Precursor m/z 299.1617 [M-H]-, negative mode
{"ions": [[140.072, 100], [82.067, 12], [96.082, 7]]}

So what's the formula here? C14H24N2O5. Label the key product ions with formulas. 140.072 C7H10NO2-, 96.082 C6H10N-, 82.067 C5H8N-. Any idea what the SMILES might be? COCC1(C(=O)O)CCCN1C(=O)CNC(=O)C(C)(C)C. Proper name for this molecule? 1-[2-(2,2-dimethylpropanamido)acetyl]-2-(methoxymethyl)pyrrolidine-2-carboxylic acid. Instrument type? Bruker timsTOF Pro 2. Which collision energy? 40 eV. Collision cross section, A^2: 171.4.
